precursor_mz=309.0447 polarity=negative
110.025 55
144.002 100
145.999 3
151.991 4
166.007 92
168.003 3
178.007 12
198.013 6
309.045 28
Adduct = [M-H]-
Neutral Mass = 310.0520
Formula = C14H12ClFN2O3
Fragments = 198.013 C9H6ClFNO-, 178.007 C9H5ClNO-, 166.007 C8H5ClNO-, 144.002 C6H4ClFN-, 110.025 C5H4NO2-
Smiles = c1(C(=O)NCCC(=O)Nc2ccc(Cl)cc2F)ccco1
Instrument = Bruker timsTOF Pro 2
Collision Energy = 20/40/60 eV combined
Ccs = 168.3
